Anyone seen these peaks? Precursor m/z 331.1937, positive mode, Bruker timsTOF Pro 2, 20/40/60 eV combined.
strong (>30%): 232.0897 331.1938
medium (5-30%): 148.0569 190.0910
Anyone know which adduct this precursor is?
[M+H]+
Assigned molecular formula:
C18H23FN4O
Top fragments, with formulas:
232.0897 C12H11FN3O+; 190.0910 C11H11FN2+
Structure, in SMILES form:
Cc1nccn1-c1ccc(CNC(=O)N2CCCC(C)C2)cc1F
